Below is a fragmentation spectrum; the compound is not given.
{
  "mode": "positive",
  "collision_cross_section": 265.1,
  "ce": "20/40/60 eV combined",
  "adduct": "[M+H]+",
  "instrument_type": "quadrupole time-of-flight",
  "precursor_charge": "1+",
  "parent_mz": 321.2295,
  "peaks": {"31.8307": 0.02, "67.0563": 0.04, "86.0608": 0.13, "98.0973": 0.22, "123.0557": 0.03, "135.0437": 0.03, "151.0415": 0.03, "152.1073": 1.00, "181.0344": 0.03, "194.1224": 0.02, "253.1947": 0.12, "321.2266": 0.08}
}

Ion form [M+H]+; neutral M computed as 321.2295 - 1.0073 = 320.2222.
Mass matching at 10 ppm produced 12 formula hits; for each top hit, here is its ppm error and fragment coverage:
C10H28N10S +1.0 ppm, 77%
C17H28N4O2 +3.1 ppm, 84%
C10H25FN10O +7.9 ppm, 82%
Parsimony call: C17H28N4O2 (+3.1 ppm, RDBE 6) beats C10H25FN10O, which covers the fragments equally but needs more heteroatom kinds.
Fragments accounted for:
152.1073 C9H14NO+, loss of C8H15N3O
123.0557 C6H7N2O+, loss of C11H22N2O
98.0973 C6H12N+, loss of C11H17N3O2
86.0608 C4H8NO+, loss of C13H21N3O
Observed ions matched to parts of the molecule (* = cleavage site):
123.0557 *C(=O)CCn1cccn1
98.0973 *C1CCCC1N(*)C
Identified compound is N-[(1R,2S)-2-(3-methoxypyrrolidin-1-yl)cyclopentyl]-N-methyl-3-(1H-pyrazol-1-yl)propanamide; C17H28N4O2; COC1CCN(C2CCCC2N(C)C(=O)CCn2cccn2)C1
